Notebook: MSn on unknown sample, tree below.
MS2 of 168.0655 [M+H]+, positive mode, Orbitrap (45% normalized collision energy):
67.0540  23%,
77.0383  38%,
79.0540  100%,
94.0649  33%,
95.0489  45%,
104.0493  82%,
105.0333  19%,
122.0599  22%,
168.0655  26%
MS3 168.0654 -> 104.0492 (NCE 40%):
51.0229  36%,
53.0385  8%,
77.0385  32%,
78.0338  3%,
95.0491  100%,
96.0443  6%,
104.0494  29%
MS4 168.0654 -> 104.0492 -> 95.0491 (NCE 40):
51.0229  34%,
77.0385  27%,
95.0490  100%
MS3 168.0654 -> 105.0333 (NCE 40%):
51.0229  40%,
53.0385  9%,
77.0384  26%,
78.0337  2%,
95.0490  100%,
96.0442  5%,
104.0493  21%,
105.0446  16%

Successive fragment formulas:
C8H10NO3+ -(CH4O3)-> C7H6N+
C8H10NO3+ -(CH5NO2)-> C7H5O+
formula: C8H9NO3
smiles: CCc1cc(C(=O)O)cc(=O)[nH]1
